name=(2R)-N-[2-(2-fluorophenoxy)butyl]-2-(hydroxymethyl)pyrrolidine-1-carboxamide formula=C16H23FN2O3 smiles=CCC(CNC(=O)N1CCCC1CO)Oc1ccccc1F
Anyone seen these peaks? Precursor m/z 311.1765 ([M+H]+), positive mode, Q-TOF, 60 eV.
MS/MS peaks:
质荷比 | 相对强度 | 归属
82.0657 | 11 | C5H8N+
83.0127 | 3 | C4H3O2+
84.0814 | 100 | C5H10N+
85.0655 | 11 | C5H9O+
95.0311 | 5 | C6H4F+
100.0750 | 5 | C5H10NO+
102.0919 | 64 | C5H12NO+
128.0714 | 13 | C6H10NO2+
